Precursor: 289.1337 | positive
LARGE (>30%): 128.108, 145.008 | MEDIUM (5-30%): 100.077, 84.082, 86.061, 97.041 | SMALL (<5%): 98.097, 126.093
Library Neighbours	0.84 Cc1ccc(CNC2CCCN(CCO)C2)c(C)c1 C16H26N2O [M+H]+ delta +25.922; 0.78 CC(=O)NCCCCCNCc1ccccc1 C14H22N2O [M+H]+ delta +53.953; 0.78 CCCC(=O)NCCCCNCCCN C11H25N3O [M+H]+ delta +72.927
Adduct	[M+H]+
Candidate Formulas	C11H17F5N2O (+1.1 ppm), C9H14F2N8O (+1.9 ppm), C11H20N4O3S (+2.8 ppm), C17H21O2P (-5.2 ppm), C14H22FO3P (-9.1 ppm); 27 CHNOPSFCl formulas within 10 ppm
Formula	C11H20N4O3S
Groups	tertiary amine; sulfonamide; morpholine; pyrazole
Name	1-methyl-N-[1-(morpholin-4-yl)propan-2-yl]-1H-pyrazole-4-sulfonamide
Smiles	N(C(C)CN1CCOCC1)S(=O)(=O)c1cnn(C)c1
Instrument	Bruker timsTOF Pro 2
Collision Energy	40 eV
Ccs	162.5
